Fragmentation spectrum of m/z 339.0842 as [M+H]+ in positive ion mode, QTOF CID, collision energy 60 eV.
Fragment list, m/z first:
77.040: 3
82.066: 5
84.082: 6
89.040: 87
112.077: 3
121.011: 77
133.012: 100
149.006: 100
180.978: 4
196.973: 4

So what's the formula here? C15H18N2O3S2. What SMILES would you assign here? CC(=O)N1CCC(CNS(=O)(=O)c2csc3ccccc23)C1. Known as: N-[(1-acetylpyrrolidin-3-yl)methyl]-1-benzothiophene-3-sulfonamide.
